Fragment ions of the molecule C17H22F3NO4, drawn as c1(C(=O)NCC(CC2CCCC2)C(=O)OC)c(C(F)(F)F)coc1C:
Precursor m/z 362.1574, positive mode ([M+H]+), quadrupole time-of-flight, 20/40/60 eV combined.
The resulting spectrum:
67.0552 <4>
91.0548 <19>
93.0705 <7>
101.0203 <6>
109.1018 <6>
119.0862 <16>
129.0153 <9>
137.0967 <32>
177.0165 <92>
206.0430 <9>
302.1369 <5>
330.1320 <100>
CCS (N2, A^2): 178.9
